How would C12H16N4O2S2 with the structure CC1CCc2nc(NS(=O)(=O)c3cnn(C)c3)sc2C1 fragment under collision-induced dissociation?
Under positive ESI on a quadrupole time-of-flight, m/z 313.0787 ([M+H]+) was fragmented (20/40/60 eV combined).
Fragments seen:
mz	Relative intensity %
99.015	12
125.018	3
126.026	100
167.065	4
168.072	85
313.079	89
